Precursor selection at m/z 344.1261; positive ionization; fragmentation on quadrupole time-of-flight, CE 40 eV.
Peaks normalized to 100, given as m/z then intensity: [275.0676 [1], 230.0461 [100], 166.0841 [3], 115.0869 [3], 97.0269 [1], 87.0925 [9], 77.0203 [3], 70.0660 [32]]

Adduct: [M+H]+. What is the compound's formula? C12H20F3N3O3S. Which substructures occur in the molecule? amide, secondary amine, sulfonamide, piperazine, pyrrolidine, trifluoromethyl. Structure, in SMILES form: O=C(C1CCCN1S(=O)(=O)CCC(F)(F)F)N1CCNCC1.
